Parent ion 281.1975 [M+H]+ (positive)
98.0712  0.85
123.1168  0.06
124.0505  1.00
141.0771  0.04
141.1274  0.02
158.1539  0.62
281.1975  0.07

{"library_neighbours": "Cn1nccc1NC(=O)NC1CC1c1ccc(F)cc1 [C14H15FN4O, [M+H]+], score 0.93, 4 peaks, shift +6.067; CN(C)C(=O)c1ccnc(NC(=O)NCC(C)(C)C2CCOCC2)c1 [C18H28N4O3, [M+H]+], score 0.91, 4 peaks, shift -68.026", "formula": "C14H24N4O2", "precursor_ion": "C14H25N4O2+", "fragments": "158.1539 C9H20NO+, 141.0771 C5H9N4O+, 124.0505 C5H6N3O+, 123.1168 C9H15+, 98.0712 C4H8N3+", "smiles": "Cn1nccc1NC(=O)NC(C)(CO)C1CCCCC1", "instrument": "Orbitrap ID-X", "collision_energy": "NCE 20%"}
